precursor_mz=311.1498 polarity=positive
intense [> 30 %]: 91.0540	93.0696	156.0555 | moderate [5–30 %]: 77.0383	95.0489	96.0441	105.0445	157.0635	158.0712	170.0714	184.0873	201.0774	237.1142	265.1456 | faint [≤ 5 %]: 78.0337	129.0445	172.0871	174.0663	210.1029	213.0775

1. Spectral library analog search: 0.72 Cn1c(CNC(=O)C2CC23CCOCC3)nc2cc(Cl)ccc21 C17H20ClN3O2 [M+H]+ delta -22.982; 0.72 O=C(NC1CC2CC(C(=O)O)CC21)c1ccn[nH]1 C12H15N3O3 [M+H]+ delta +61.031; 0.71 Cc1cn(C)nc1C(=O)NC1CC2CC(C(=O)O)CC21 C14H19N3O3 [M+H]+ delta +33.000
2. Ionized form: [M+H]+
3. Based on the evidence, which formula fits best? C17H18N4O2
4. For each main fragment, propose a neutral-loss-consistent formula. 265.1456 C16H17N4+, 170.0714 C10H8N3+, 158.0712 C9H8N3+, 156.0555 C9H6N3+, 96.0441 C5H6NO+, 95.0489 C6H7O+, 93.0696 C7H9+, 91.0540 C7H7+
5. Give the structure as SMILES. O=C(c1ccnc(-c2ccccn2)n1)N1CCC2CCC(O)C21
6. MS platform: Orbitrap ID-X
7. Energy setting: 60% (normalized)
